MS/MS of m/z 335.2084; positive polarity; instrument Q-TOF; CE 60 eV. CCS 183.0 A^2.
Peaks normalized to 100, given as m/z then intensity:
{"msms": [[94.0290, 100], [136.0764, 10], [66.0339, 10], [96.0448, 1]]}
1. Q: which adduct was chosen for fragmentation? [M+H]+
2. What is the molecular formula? C17H26N4O3
3. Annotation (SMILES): c1cc(C(=O)N2CCN(C3(C(N)=O)CCOC3)CC2)n(C(C)C)c1
4. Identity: 3-{4-[1-(propan-2-yl)-1H-pyrrole-2-carbonyl]piperazin-1-yl}oxolane-3-carboxamide
